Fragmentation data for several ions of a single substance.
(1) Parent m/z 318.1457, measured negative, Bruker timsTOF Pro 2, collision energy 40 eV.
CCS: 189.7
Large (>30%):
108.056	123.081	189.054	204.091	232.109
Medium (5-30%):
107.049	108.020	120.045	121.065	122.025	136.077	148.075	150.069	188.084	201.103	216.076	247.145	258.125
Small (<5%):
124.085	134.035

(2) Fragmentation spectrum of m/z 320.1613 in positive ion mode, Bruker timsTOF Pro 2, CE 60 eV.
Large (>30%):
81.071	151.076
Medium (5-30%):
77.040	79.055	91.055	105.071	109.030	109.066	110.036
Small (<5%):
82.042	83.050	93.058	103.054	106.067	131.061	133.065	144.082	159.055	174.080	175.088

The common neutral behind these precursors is 319.1530 from 318.1457 as [M-H]-; 319.1540 from 320.1613 as [M+H]+.
formula	C16H21N3O4
fragments	from the [M-H]- precursor, 232.109 C12H14N3O2-, 123.081 C8H11O-, 122.025 C6H4NO2-, 108.056 C5H6N3-, 108.020 C4H2N3O-
name	2-methyl-2-{4-[2-methyl-5-(propan-2-yl)furan-3-amido]-1H-pyrazol-1-yl}propanoic acid
smiles	Cc1oc(C(C)C)cc1C(=O)Nc1cnn(C(C)(C)C(=O)O)c1
